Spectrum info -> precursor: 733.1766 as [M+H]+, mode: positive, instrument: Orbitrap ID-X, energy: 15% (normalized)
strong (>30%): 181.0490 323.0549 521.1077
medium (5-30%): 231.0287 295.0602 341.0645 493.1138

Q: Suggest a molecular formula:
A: C37H32O16
Q: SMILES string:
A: COC(=O)C(Cc1ccc(O)c(O)c1)OC(=O)C1c2c(C=CC(=O)OC(Cc3ccc(O)c(O)c3)C(=O)O)ccc(O)c2OC1c1ccc(O)c(O)c1
Q: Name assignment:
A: 9''-Methyl salvianolate B
